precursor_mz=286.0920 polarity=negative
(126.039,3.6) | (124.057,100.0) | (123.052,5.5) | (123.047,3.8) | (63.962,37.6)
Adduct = [M-H]-
Candidate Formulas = C13H18FNO3S (+0.5 ppm), C13H15F2NO4 (+8.2 ppm), C12H21Cl2F2N (-9.2 ppm), C9H20ClFN3O2P (+9.4 ppm); 31 CHNOPSFCl formulas within 10 ppm
Formula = C13H18FNO3S
Smiles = Cc1cc(F)ccc1NS(=O)(=O)CC1CCCCO1
Name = N-(4-fluoro-2-methylphenyl)-1-(oxan-2-yl)methanesulfonamide
Instrument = Bruker timsTOF Pro 2
Collision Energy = 60 eV
Ccs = 164.0
